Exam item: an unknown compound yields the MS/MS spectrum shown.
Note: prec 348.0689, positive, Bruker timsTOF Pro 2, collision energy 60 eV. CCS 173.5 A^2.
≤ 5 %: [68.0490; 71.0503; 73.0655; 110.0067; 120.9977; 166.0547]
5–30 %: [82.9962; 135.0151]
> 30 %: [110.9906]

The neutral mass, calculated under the [M+H]+ assumption, is 348.0689 - 1.0073 = 347.0616 Da.
Mass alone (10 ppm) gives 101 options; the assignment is C12H17N3O5S2, error +1.9 ppm, RDBE 6.
The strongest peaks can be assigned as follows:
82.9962 C4H3S+, loss of C8H15N3O5S
73.0655 C4H9O+, loss of C8H9N3O4S2
Identity: 1,3-dimethoxy-N-{[5-(thiophen-2-yl)-1,2,4-oxadiazol-3-yl]methyl}propane-2-sulfonamide, C12H17N3O5S2, structure COCC(COC)S(=O)(=O)NCc1noc(-c2cccs2)n1.
